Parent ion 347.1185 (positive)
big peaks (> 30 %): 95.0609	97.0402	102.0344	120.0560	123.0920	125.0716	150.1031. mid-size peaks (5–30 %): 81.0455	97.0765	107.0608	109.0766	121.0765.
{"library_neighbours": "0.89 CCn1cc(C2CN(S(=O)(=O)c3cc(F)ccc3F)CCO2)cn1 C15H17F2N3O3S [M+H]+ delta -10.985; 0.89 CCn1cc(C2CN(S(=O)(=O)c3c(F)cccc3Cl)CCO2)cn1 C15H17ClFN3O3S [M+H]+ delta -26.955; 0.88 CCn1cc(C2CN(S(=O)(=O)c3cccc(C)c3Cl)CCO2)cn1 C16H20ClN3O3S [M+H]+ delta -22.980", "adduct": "[M+H]+", "candidate_formulas": "C12H21ClF2N2O5 (+1.5 ppm), C13H17ClF2N6O (-2.4 ppm), C16H18N4O3S (+3.6 ppm), C12H22Cl2F2N4O (-7.7 ppm), C10H23ClN4O5S (+10.0 ppm); 87 CHNOPSFCl formulas within 10 ppm", "formula": "C16H18N4O3S", "fragments": "150.1031 C8H12N3+, 125.0716 C6H9N2O+, 123.0920 C7H11N2+, 120.0560 C6H6N3+, 107.0608 C6H7N2+, 102.0344 C7H4N+, 97.0402 C4H5N2O+, 95.0609 C5H7N2+", "smiles": "C1COC(c2cnn(CC)c2)CN1S(=O)(=O)c1ccccc1C#N", "instrument": "Bruker timsTOF Pro 2", "collision_energy": "60 eV", "ccs": "176.8"}
